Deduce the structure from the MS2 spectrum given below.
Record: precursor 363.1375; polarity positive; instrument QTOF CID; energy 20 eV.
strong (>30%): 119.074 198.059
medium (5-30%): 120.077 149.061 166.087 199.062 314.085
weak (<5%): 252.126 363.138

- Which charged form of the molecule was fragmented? [M+H]+
- Which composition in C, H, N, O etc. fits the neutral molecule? C18H22N2O4S
- Any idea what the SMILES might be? COCc1cccc(C(=O)NC(C)c2ccccc2NS(C)(=O)=O)c1
